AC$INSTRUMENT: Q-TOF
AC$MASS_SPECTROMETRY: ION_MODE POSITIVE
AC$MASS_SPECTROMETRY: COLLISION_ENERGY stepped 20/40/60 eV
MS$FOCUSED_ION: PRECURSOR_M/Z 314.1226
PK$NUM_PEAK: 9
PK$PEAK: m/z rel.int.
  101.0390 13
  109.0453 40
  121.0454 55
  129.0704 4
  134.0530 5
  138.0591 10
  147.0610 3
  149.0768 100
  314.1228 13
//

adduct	[M+H]+
precursor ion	C15H21FNO3S+
fragments	149.0768 C10H10F+; 147.0610 C10H8F+; 138.0591 C4H12NO2S+; 134.0530 C9H7F+; 129.0704 C10H9+; 121.0454 C8H6F+; 109.0453 C7H6F+; 101.0390 C8H5+
formula	C15H20FNO3S
rdbe	6
groups	amide; sulfone; benzene ring; aryl fluoride
smiles	CS(=O)(=O)CCCNC(=O)C1(c2ccc(F)cc2)CCC1
